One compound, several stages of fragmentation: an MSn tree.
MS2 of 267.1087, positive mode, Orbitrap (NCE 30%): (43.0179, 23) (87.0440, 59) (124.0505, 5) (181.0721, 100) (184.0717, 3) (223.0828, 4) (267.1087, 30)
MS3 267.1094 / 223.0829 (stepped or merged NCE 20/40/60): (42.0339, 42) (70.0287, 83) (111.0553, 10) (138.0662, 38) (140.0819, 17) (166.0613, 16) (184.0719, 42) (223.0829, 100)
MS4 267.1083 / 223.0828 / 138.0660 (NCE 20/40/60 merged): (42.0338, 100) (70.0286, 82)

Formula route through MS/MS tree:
C11H15N4O4+, minus C2H4O gives C9H11N4O3+
Adduct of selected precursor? [M+H]+. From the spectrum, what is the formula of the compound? C11H14N4O4. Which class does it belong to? Organoheterocyclic compounds > Imidazopyrimidines > Purines and purine derivatives. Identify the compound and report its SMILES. c1(=O)c2c(ncn2CC2OCCO2)n(C)c(=O)n1C. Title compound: Doxofylline.
